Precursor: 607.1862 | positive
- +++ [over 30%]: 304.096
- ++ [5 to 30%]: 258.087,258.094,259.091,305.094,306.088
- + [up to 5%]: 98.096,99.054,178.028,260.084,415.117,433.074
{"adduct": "[2M+H]+", "neutral_mass": "303.0889", "formula": "C11H17N3O5S", "rdbe": "5", "smiles": "Cc1onc(N)c1S(=O)(=O)N1C(C(=O)O)CCC1(C)C", "name": "1-[(3-amino-5-methyl-1,2-oxazol-4-yl)sulfonyl]-5,5-dimethylpyrrolidine-2-carboxylic acid", "instrument": "Bruker timsTOF Pro 2", "collision_energy": "40 eV", "ccs": "225.4"}
